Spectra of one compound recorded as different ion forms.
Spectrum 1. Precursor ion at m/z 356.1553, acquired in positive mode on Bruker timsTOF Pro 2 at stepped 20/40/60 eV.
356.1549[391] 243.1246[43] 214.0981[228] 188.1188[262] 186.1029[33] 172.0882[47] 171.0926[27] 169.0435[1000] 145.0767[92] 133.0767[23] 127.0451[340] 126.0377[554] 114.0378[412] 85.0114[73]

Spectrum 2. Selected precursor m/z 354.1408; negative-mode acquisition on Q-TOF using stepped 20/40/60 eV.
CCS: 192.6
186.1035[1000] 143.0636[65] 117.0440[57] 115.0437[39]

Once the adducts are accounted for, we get 355.1480 from 356.1553 as [M+H]+, 355.1481 from 354.1408 as [M-H]-.
- Neutral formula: C18H21N5OS
- Give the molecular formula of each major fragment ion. from the [M-H]- precursor, 186.1035 C11H12N3-, 143.0636 C6H11N2S-, 117.0440 C7H5N2-, 115.0437 C8H5N-
- Proposed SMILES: Cc1nc(C)c(CNC(=O)N2CCN(c3ccccc3C#N)CC2)s1
